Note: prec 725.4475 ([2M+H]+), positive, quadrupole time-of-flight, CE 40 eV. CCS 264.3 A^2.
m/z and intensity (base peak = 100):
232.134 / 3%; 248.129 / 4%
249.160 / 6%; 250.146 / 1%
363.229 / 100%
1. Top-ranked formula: C20H30N2O4
2. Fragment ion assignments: 363.229 C20H31N2O4+, 249.160 C14H21N2O2+, 248.129 C14H18NO3+, 232.134 C14H18NO2+
3. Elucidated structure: CC1CN(Cc2ccc(C(=O)NC(C)(C)CCC(=O)O)cc2)CC(C)O1
